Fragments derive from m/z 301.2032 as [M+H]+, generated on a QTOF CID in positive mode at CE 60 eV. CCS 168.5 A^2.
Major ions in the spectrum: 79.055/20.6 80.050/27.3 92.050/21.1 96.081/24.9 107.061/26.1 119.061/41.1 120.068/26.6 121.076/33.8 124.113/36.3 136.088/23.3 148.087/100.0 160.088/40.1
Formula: C17H24N4O
Smiles: CC(=O)N1CCCC1C1CCCN1c1ncnc2c1CCC2
